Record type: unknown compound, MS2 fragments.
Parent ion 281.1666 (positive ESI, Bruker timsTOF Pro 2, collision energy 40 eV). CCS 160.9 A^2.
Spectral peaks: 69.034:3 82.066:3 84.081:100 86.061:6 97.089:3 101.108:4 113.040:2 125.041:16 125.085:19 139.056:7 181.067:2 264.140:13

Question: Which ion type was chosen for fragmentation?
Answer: [M+H]+
Question: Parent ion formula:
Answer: C15H22FN2O2+
Question: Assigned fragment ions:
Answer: 264.140 C15H19FNO2+; 139.056 C8H8FO+; 125.085 C7H11NO+; 125.041 C7H6FO+; 84.081 C5H10N+
Question: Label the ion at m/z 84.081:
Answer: C5H10N+
Question: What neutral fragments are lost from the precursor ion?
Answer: H3N (ammonia) to 264.140
Question: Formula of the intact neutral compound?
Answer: C15H21FN2O2
Question: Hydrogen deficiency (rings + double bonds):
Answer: 6
Question: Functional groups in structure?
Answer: amide; primary amine; benzene ring; pyrrolidine; aryl fluoride
Question: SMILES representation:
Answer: Fc1ccccc1OCCCC(=O)N1CCCC1CN
